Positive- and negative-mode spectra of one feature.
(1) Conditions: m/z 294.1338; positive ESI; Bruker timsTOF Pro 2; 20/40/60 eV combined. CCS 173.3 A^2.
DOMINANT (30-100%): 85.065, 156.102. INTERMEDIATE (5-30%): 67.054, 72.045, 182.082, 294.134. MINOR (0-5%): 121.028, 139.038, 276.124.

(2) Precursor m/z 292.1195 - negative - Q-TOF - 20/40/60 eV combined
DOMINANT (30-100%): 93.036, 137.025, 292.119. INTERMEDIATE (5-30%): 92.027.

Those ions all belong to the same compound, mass 293.1265 from 294.1338 as [M+H]+; 293.1268 from 292.1195 as [M-H]-.
{"formula": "C15H19NO5", "fragments": "from the [M+H]+ precursor, 182.082 C9H12NO3+, 156.102 C8H14NO2+, 85.065 C5H9O+, 72.045 C3H6NO+, 67.054 C5H7+", "smiles": "O=C(O)c1ccc(OCCNC(=O)C2CCCCO2)cc1", "name": "4-{2-[(oxan-2-yl)formamido]ethoxy}benzoic acid"}
